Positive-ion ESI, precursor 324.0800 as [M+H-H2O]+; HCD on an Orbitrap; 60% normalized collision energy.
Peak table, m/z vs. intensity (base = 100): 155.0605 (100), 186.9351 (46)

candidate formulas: C17H15N3O3S (-0.4 ppm), C13H19F3NO2PS (+2.0 ppm), C11H18Cl2FN5O2 (+3.3 ppm); 42 CHNOPSFCl formulas within 5 ppm
formula: C17H15N3O3S
fragments: 155.0605 C10H7N2+
groups: carboxylic acid; amide; benzene ring; thiophene; pyrazole
smiles: O=C(Cc1cccs1)NCc1cccc(-n2ccc(C(=O)O)n2)c1
